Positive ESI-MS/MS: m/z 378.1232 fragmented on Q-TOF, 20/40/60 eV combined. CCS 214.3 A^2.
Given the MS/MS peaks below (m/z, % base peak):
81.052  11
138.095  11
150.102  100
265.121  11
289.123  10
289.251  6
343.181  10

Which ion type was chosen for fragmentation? [M+H]+
Formula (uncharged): C16H19N5O4S
Inferred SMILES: CCn1cc(C2CN(S(=O)(=O)c3ccc4[nH]c(=O)[nH]c4c3)CCO2)cn1
